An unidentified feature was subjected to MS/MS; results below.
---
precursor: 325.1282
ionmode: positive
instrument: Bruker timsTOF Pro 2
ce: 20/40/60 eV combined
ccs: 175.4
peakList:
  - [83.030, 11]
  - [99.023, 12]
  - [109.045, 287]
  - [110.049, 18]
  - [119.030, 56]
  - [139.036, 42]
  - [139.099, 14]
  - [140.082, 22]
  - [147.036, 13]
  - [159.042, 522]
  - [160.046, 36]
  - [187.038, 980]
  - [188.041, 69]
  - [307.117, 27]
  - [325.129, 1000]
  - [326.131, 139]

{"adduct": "[M+H]+", "neutral_mass": "324.1198", "precursor_ion": "C15H16F3N4O+", "fragments": "187.038 C9H6F3O+; 159.042 C8H6F3+; 139.036 C8H5F2+; 119.030 C8H4F+", "formula": "C15H15F3N4O", "rdbe": "9", "groups": "amide; benzene ring; trifluoromethyl", "smiles": "Cc1ccc(C(=O)Nc2nnc(C3CC3)n2C)cc1C(F)(F)F"}
